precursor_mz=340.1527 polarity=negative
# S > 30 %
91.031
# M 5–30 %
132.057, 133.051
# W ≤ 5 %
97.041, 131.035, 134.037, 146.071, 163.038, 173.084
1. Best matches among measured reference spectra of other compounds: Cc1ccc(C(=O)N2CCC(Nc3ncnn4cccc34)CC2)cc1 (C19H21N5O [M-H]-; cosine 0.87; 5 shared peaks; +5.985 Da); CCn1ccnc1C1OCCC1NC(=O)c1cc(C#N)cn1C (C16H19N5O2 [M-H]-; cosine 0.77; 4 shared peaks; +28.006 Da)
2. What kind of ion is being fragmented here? [M-H]-
3. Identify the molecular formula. C16H19N7O2
4. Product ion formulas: 146.071 C8H8N3-; 133.051 C6H5N4-; 132.057 C7H6N3-; 131.035 C6H3N4-; 91.031 C5H3N2-
5. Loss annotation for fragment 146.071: C8H10N4O2
6. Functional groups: pyrrolidine; pyrimidine
7. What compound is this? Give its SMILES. Cn1c(N2CCC(Nc3ncnn4cccc34)C2)cc(=O)n(C)c1=O
8. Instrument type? Bruker timsTOF Pro 2
9. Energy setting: 60 eV
10. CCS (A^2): 185.7
